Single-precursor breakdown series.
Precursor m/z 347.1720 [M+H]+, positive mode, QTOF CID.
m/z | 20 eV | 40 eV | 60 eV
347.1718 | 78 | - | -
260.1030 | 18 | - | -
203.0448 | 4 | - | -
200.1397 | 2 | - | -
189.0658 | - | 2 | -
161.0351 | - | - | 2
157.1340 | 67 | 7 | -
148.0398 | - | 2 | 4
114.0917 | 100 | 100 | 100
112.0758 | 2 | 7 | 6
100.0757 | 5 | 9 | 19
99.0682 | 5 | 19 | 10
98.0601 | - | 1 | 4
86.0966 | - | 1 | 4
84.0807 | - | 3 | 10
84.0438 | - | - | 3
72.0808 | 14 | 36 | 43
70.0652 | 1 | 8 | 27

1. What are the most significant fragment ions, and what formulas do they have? 260.1030 C13H14N3O3+; 157.1340 C8H17N2O+; 114.0917 C6H12NO+; 100.0757 C5H10NO+; 84.0807 C5H10N+; 72.0808 C4H10N+; 70.0652 C4H8N+
2. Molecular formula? C17H22N4O4
3. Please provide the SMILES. CN(CCN1CCOCC1)Cc1nc(-c2ccc3c(c2)OCO3)no1
